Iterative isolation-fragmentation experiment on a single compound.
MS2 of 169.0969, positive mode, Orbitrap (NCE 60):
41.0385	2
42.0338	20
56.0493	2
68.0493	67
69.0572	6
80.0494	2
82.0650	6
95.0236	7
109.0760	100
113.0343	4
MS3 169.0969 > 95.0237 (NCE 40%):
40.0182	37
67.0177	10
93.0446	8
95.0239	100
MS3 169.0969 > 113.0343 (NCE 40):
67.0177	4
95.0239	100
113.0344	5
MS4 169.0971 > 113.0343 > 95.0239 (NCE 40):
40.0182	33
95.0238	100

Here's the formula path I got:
C8H13N2O2+ -(C4H8)-> C4H5N2O2+ -(H2O)-> C4H3N2O+
Adduct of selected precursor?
[M+H]+
What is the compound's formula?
C8H12N2O2
In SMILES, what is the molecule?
Cn1cc(CCC(=O)O)c(C)n1
